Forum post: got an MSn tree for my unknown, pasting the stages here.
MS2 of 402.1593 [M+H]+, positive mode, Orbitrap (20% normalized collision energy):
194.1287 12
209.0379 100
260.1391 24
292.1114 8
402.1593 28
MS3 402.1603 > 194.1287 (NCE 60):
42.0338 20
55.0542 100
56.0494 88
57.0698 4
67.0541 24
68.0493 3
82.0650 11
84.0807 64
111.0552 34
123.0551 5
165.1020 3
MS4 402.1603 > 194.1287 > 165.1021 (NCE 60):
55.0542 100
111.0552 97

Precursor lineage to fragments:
C19H24N5O3S+ -(C9H8N2O2S)-> C10H16N3O+ -(CH3N)-> C9H13N2O+
Elemental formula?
C19H23N5O3S
Structure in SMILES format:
Cc1ccc(OCC2CCN(C(=O)CC3CSc4ncc(C)c(=O)n43)C2)nn1
